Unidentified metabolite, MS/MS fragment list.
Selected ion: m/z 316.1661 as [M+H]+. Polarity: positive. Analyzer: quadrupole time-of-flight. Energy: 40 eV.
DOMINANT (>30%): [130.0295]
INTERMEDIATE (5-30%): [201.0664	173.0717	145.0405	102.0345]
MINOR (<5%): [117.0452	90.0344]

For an [M+H]+ ion, the uncharged species has mass 316.1661 - 1.0073 = 315.1588 Da.
34 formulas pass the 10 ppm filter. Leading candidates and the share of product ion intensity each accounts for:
C17H21N3O3 +1.7 ppm, 100%
C9H25N5O5S +3.8 ppm, 25%
C13H25F3NO2P +4.2 ppm, 25%
C11H22N7O2P +5.0 ppm, 22%
C10H18FN9O2 +6.6 ppm, 22%
C17H21N3O3 was retained as the molecular formula: +1.7 ppm, RDBE 9, best fragment agreement.
Assign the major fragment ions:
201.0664 C11H9N2O2+, loss of C6H13NO
173.0717 C10H9N2O+, loss of C7H13NO2
145.0405 C8H5N2O+, loss of C9H17NO2
130.0295 C8H4NO+, loss of C9H18N2O2
Each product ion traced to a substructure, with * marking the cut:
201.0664 *C(=O)c1nn(CC)c(=O)c2ccccc12
173.0717 *c1nn(CC)c(=O)c2ccccc12
145.0405 *c1nn(*)c(=O)c2ccccc12
Structure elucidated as CCn1nc(C(=O)N2CCC(OC)CC2)c2ccccc2c1=O; its formula is C17H21N3O3.
